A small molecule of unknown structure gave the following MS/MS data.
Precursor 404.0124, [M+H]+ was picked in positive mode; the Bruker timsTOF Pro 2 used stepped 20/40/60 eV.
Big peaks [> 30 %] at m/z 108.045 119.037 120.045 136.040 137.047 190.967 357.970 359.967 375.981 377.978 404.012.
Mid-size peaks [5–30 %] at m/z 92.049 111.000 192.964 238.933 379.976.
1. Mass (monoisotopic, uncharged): 403.0048
2. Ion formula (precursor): C16H16Cl2NO5S+
3. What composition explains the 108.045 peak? C6H6NO+
4. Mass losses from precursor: C2H4 (ethylene) to 375.981, C2H6O (ethanol) to 357.970
5. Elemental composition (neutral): C16H15Cl2NO5S
6. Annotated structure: CCOC(=O)c1ccc(NS(=O)(=O)c2ccc(Cl)c(Cl)c2OC)cc1
